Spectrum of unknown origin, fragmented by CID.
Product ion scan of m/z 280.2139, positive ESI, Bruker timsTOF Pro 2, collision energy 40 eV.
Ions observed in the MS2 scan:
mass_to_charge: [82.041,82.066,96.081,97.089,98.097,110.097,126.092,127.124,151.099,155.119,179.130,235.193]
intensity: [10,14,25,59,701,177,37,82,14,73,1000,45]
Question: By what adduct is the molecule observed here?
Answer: [M+H]+
Question: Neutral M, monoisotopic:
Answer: 279.2059
Question: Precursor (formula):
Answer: C14H26N5O+
Question: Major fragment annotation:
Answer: 235.193 C13H23N4+, 179.130 C9H15N4+, 155.119 C8H15N2O+, 127.124 C7H15N2+, 126.092 C7H12NO+, 110.097 C7H12N+, 98.097 C6H12N+, 97.089 C6H11N+
Question: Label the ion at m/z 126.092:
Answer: C7H12NO+
Question: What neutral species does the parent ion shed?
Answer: CH3NO (formamide (or NH3 + CO)) to 235.193
Question: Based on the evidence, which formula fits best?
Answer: C14H25N5O
Question: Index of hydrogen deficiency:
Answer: 5
Question: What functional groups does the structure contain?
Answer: amide; tertiary amine; piperidine
Question: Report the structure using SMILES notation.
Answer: CC1(C(N)=O)CCCCN1Cc1ncnn1C(C)(C)C
